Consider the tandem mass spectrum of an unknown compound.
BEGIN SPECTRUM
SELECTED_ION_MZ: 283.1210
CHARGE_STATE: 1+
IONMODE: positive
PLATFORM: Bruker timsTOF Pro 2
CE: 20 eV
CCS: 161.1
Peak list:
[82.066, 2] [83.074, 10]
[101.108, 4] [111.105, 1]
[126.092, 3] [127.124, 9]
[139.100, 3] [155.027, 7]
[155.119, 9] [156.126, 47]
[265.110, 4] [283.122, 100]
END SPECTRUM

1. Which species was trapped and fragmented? [M+H]+
2. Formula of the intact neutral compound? C14H19ClN2O2
3. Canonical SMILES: CC(Oc1ccccc1Cl)C(=O)N1CCC(CN)C1
4. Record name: 1-[3-(aminomethyl)pyrrolidin-1-yl]-2-(2-chlorophenoxy)propan-1-one
